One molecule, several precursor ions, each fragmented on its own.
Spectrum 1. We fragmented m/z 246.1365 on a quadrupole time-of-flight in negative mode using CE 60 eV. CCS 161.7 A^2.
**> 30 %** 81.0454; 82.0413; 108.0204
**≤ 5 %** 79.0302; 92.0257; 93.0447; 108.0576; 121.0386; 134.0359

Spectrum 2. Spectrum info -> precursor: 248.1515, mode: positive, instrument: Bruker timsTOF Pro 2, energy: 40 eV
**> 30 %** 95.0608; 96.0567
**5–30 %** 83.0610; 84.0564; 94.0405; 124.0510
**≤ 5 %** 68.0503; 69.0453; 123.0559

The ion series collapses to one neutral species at 247.1438 from 246.1365 as [M-H]-; 247.1442 from 248.1515 as [M+H]+.
{"formula": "C12H17N5O", "fragments": "from the [M+H]+ precursor, 124.0510 C5H6N3O+, 96.0567 C4H6N3+, 95.0608 C5H7N2+, 84.0564 C3H6N3+, 83.0610 C4H7N2+", "smiles": "Cc1cnn(CC(=O)Nc2ccnn2C(C)C)c1"}
